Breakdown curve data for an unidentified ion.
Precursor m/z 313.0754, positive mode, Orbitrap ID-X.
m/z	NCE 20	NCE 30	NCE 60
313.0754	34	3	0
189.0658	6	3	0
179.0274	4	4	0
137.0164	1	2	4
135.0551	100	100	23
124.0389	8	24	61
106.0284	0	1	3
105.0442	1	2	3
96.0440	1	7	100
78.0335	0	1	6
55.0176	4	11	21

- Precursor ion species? [M+H]+
- Top-ranked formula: C15H12N4O2S
- Propose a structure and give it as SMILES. O=C(c1cccnc1)N1CC(c2nc(-c3ccsc3)no2)C1
